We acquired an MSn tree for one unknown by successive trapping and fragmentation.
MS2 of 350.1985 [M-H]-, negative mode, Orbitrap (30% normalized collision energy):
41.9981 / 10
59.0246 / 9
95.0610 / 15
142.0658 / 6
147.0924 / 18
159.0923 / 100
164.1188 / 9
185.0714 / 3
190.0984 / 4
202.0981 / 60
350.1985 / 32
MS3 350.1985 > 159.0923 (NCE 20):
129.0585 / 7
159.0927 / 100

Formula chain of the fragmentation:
C20H24N5O- -(C10H13N3O)-> C10H11N2-
{"formula": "C20H25N5O", "smiles": "Cc1n[nH]c(C)c1C1CCCN1C(=O)NCCc1c[nH]c2ccccc12", "name": "2-(3,5-dimethyl-1H-pyrazol-4-yl)-N-[2-(1H-indol-3-yl)ethyl]pyrrolidine-1-carboxamide"}
